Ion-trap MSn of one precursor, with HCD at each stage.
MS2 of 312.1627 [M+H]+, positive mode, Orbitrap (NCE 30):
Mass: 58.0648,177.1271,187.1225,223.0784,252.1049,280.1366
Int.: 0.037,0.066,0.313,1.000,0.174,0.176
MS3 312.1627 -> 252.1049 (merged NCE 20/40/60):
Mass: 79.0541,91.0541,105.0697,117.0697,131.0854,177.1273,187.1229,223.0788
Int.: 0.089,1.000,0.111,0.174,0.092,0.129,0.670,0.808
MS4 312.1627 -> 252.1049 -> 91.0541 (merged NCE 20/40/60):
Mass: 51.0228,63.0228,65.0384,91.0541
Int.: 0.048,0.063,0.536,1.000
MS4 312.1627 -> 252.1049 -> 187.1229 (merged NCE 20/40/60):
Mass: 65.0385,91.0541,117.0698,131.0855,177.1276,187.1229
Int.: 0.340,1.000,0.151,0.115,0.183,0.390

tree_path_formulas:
C16H26NO3S+ -(C3H8O)-> C13H18NO2S+ -(C6H11NO2S)-> C7H7+
{"formula": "C16H25NO3S", "smiles": "COCCCNS(=O)(=O)c1ccc(C2CCCCC2)cc1"}
